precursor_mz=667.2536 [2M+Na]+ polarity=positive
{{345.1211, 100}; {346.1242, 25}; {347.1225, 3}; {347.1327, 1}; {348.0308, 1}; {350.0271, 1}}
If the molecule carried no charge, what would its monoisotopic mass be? 322.1317
Formula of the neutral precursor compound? C19H18N2O3
MS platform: Bruker timsTOF Pro 2
Energy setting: 20 eV
CCS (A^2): 246.1
